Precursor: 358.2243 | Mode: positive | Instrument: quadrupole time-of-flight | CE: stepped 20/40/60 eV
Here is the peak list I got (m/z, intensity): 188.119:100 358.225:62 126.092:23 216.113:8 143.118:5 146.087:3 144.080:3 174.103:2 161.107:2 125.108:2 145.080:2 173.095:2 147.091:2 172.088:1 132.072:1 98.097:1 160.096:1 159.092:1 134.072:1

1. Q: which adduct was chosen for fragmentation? [M+H]+
2. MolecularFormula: C19H27N5O2
3. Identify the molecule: N-[1-(2-oxopyrrolidin-1-yl)propan-2-yl]-2-{1,3,4,6-tetramethyl-1H-pyrazolo[3,4-b]pyridin-5-yl}acetamide
4. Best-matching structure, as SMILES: Cc1nc2c(c(C)nn2C)c(C)c1CC(=O)NC(C)CN1CCCC1=O
